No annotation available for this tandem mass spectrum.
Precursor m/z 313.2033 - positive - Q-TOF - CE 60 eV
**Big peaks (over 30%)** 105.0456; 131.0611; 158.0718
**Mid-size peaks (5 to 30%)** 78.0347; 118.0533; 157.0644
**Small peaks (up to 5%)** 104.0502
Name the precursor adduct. [M+H]+. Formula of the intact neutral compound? C18H24N4O. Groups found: secondary amine; pyridine; pyrazole. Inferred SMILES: CC1(CNCc2ccnn2-c2ccccn2)CCOC1C1CC1.
